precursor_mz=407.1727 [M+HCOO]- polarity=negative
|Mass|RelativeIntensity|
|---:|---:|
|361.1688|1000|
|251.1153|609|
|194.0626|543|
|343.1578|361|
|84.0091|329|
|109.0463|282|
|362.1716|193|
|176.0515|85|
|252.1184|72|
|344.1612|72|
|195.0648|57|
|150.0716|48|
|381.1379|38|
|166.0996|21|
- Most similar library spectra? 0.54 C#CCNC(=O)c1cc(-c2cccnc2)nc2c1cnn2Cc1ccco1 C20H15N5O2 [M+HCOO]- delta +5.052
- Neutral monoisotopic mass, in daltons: 362.1754
- Formulas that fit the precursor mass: C11H20F2N10O2 (+1.7 ppm), C18H23FN4O3 (-2.5 ppm), C15H24F2N4O4 (-5.7 ppm), C15H30ClF3N2S (-7.0 ppm); 65 CHNOPSFCl formulas within 10 ppm
- Deduce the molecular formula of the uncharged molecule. C18H23FN4O3
- What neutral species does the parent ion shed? CH2O2 (formic acid from the adduct) to 361.1688
- Substructures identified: alcohol; urea; benzene ring; pyrazole; aryl fluoride
- Give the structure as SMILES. O=C(NCC(O)Cc1cccc(F)c1)Nc1cnn(CC2CCCO2)c1
- Which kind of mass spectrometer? Bruker timsTOF Pro 2
- Collision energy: stepped 20/40/60 eV
- CCS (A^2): 203.6
